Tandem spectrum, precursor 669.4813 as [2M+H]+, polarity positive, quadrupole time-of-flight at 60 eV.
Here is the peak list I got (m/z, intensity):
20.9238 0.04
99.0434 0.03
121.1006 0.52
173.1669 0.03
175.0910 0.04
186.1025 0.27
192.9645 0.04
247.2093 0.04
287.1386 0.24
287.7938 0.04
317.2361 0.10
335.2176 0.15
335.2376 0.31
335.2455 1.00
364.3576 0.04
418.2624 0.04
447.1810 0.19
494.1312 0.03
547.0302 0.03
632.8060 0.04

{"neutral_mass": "334.2369", "formula": "C18H30N4O2", "fragments": "335.2455 C18H31N4O2+; 186.1025 C11H12N3+; 121.1006 C9H13+", "smiles": "OC1CC2(CC1NC(=O)CCc1ccn(C)n1)CN(C)C2C(C)C"}
